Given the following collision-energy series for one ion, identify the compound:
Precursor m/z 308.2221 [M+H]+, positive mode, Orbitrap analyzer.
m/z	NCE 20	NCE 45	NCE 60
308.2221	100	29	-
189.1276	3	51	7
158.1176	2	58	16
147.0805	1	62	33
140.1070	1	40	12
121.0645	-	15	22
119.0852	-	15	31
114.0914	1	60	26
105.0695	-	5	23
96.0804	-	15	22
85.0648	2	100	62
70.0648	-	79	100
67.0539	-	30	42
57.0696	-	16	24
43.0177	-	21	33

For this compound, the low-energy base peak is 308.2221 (C18H30NO3+) and the high-energy base peak is 70.0648 (C4H8N+).
{"fragments": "189.1276 C13H17O+, 158.1176 C8H16NO2+, 147.0805 C10H11O+, 140.1070 C8H14NO+, 121.0645 C8H9O+, 119.0852 C9H11+, 114.0914 C6H12NO+, 105.0695 C8H9+", "formula": "C18H29NO3", "name": "1-(2-isopropyl-5-methylphenoxy)-3-[(tetrahydro-2-furanylmethyl)amino]-2-propanol", "smiles": "Cc1ccc(C(C)C)c(OCC(O)CNCC2CCCO2)c1"}
